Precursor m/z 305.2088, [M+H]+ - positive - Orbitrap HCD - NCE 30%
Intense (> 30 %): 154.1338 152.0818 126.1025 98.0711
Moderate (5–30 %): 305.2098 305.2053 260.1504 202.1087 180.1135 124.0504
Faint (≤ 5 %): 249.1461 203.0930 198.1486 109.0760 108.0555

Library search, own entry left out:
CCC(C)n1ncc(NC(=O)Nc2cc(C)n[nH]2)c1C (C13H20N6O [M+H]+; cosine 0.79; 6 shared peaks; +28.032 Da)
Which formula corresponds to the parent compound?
C15H24N6O
Which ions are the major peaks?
260.1504 C13H18N5O+, 249.1461 C11H17N6O+, 180.1135 C9H14N3O+, 154.1338 C8H16N3+, 152.0818 C7H10N3O+, 126.1025 C6H12N3+, 124.0504 C5H6N3O+, 98.0711 C4H8N3+
Anyone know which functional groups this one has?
urea, pyrazole
Structural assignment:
CCC(C)n1nc(NC(=O)Nc2c(C)nn(C)c2C)cc1C
